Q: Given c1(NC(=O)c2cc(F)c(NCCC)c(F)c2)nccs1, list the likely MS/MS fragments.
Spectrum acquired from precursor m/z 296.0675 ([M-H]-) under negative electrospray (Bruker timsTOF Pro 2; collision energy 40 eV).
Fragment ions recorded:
**abundant [30-100%]** 195.025, 238.080
**less abundant [5-30%]** 97.994 [C3H2N2S-]
**low abundance [0-5%]** 127.024, 152.020
Collision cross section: 168.5
